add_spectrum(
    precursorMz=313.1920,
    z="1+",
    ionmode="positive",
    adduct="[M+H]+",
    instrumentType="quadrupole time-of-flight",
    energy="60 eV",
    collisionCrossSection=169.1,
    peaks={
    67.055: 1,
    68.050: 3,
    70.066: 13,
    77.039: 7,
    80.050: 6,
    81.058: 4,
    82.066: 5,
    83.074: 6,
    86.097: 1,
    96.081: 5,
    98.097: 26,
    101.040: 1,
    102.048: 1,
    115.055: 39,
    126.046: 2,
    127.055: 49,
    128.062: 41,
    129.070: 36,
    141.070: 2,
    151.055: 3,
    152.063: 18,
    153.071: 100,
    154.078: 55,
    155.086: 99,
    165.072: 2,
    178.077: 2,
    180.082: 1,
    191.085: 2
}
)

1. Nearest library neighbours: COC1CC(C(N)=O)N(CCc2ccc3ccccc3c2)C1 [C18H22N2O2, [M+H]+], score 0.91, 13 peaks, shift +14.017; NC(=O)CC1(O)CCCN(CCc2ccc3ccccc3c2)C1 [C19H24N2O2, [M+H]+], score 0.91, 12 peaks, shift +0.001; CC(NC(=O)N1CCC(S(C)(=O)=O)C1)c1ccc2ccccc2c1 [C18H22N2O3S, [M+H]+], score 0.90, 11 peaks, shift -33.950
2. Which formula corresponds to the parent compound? C19H24N2O2
3. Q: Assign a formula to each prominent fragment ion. 155.086 C12H11+; 154.078 C12H10+; 153.071 C12H9+; 128.062 C10H8+; 127.055 C10H7+
4. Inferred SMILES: CN(CC1(CO)CC1)C(=O)NCCc1cccc2ccccc12
